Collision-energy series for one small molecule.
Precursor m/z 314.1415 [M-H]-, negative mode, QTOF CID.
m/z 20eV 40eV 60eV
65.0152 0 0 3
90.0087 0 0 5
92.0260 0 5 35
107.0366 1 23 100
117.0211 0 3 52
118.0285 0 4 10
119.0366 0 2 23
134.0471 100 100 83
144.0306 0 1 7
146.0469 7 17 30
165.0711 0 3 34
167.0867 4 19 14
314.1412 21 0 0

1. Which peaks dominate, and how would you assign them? 167.0867 C13H11-, 165.0711 C13H9-, 146.0469 C6H4N5-, 134.0471 C5H4N5-, 119.0366 C5H3N4-, 118.0285 C5H2N4-, 117.0211 C5HN4-
2. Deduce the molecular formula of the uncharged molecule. C19H17N5
3. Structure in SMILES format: c1ccc(C(CNc2ncnc3nc[nH]c23)c2ccccc2)cc1
4. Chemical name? N-(2,2-diphenylethyl)-7H-purin-6-amine
